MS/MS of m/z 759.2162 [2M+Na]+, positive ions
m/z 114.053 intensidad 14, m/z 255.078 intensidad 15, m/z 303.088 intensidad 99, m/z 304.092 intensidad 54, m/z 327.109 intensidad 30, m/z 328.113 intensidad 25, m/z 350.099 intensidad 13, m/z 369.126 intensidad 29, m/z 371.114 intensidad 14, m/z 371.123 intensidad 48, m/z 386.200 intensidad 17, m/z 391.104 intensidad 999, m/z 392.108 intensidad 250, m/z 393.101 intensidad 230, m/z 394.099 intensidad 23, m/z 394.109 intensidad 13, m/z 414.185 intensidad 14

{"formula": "C17H21ClN2O5", "smiles": "CC(=O)N(CC(=O)O)CC1CN(C(=O)c2ccc(Cl)c(C)c2)CCO1", "instrument": "Bruker timsTOF Pro 2", "collision_energy": "stepped 20/40/60 eV", "ccs": "264.4"}
